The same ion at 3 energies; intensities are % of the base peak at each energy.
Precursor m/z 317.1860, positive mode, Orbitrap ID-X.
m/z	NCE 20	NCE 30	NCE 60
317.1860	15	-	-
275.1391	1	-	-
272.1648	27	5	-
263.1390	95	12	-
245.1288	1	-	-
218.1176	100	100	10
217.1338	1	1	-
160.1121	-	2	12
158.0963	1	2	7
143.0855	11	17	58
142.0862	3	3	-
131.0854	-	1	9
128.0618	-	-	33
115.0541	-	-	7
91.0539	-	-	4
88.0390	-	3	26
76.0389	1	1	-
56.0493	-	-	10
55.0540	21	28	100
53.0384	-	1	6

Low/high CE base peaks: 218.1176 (C13H16NO2+) / 55.0540 (C4H7+).
1. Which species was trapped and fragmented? [M+H]+
2. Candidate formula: C18H24N2O3
3. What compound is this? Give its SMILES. C1CC(C(N)=O)(c2ccccc2)CCN1C(=O)COCC1CC1
